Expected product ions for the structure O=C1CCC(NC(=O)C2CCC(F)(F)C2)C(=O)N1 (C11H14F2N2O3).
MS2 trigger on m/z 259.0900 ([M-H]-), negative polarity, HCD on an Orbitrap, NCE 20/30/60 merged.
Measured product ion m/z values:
127.051	100	C5H7N2O2-
259.089	58	C11H13F2N2O3-
41.998	12	CNO-
109.040	10	C5H5N2O-
239.083	6	C11H12FN2O3-
82.029	5	C4H4NO-
65.039	5	C5H5-
67.030	3	C3H3N2-
128.051	2	C6H7FNO-
